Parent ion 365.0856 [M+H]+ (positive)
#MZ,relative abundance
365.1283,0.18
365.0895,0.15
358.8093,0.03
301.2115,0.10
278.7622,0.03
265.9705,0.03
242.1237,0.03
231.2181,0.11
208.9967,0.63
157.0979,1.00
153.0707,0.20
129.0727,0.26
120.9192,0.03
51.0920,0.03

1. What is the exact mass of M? 364.0786
2. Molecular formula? C17H21BrN2O2
3. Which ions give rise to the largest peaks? 208.9967 C10H10Br+; 157.0979 C7H13N2O2+
4. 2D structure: CCN1CC(C(=O)NC2(c3cccc(Br)c3)CCC2)CC1=O
5. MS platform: Bruker timsTOF Pro 2
6. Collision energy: 20 eV
7. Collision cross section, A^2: 178.1
